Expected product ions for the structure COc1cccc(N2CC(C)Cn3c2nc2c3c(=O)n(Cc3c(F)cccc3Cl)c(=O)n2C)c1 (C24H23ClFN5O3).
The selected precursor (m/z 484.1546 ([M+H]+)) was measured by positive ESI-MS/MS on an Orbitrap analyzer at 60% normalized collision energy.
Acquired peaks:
Product m/z	int
121.0647	144
170.0382	562
203.1178	103
229.1082	204
271.1550	999
284.1266	200
299.1500	117
